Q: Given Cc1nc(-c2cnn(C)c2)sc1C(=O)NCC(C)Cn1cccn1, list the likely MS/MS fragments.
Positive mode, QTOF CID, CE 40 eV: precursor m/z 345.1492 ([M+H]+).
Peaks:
ProductMz:
123.0925, 137.0176, 178.0441, 180.0601, 206.0390
int:
5, 11, 79, 6, 100
ion:
C7H11N2+, C6H5N2S+, C8H8N3S+, C8H10N3S+, C9H8N3OS+
CCS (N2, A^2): 186.7
